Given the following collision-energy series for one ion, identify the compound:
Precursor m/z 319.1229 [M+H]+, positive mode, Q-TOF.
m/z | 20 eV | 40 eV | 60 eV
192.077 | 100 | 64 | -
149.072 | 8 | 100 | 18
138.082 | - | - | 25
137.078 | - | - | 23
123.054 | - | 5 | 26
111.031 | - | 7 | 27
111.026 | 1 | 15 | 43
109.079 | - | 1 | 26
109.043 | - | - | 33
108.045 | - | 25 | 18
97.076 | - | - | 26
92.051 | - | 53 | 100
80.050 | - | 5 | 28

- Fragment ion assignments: 192.077 C9H10N3O2+; 149.072 C8H9N2O+; 123.054 C6H7N2O+; 111.026 C6H7S+; 108.045 C6H6NO+; 97.076 C5H9N2+
- Which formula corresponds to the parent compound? C15H18N4O2S
- Common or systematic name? 3-methyl-4-oxo-N-[2-(thiophen-3-yl)ethyl]-3H,4H,5H,6H,7H,8H-pyrido[3,4-d]pyrimidine-7-carboxamide
- Deduced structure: Cn1cnc2c(c1=O)CCN(C(=O)NCCc1ccsc1)C2
